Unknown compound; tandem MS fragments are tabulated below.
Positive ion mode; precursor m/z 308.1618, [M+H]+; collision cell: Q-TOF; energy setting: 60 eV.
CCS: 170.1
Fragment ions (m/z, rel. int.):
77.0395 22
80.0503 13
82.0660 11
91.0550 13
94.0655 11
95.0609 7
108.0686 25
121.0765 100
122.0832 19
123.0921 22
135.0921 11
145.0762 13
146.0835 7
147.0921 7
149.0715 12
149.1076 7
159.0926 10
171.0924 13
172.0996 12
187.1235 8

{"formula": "C15H21N3O4", "smiles": "CCc1nnc(C)cc1C(=O)N1CCCC1(COC)C(=O)O"}
